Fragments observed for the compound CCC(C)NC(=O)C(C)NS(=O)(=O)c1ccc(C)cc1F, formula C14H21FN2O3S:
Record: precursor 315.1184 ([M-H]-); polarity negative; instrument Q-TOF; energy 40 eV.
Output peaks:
peaks:
- {mass: 194.0278, rel_int: 0.11, label: "C9H8NO2S-"}
- {mass: 188.0188, rel_int: 1.00, label: "C7H7FNO2S-"}
- {mass: 173.0074, rel_int: 0.12, label: "C7H6FO2S-"}
- {mass: 168.0126, rel_int: 0.44, label: "C7H6NO2S-"}
- {mass: 155.0174, rel_int: 0.08, label: "C7H7O2S-"}
- {mass: 124.0563, rel_int: 0.11}
- {mass: 109.0463, rel_int: 0.39, label: "C7H6F-"}
- {mass: 77.9657, rel_int: 0.09, label: "NO2S-"}
CCS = 173.2
